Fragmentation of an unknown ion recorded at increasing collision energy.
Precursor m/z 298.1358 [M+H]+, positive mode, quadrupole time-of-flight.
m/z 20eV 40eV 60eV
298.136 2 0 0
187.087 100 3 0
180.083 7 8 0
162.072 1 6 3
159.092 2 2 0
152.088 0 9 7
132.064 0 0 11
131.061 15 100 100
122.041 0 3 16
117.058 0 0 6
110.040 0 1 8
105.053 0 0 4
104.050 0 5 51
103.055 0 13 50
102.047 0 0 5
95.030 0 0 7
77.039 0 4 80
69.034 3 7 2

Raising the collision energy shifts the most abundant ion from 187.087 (C11H11N2O+) to 131.061 (C8H7N2+).
Q: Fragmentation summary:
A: 187.087 C11H11N2O+; 131.061 C8H7N2+; 122.041 C7H5FN+
Q: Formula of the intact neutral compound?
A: C17H16FN3O
Q: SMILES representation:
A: CC(Cn1ncc2ccccc21)C(=O)Nc1ccccc1F
Q: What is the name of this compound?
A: N-(2-fluorophenyl)-3-(1H-indazol-1-yl)-2-methylpropanamide
